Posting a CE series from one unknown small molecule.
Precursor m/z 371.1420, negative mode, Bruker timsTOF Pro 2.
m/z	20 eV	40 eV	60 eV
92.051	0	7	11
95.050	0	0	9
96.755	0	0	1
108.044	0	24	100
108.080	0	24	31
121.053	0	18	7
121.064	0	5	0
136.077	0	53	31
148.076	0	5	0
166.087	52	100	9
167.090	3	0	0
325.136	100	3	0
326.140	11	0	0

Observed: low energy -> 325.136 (C16H19F2N2O3-) base peak; high energy -> 108.044 (C6H6NO-) base peak.
1. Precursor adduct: [M+HCOO]-
2. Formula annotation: C16H20F2N2O3
3. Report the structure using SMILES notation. C1CC(C(=O)NC2CC3C(C2)C3(F)F)(c2cc(C)no2)CCO1
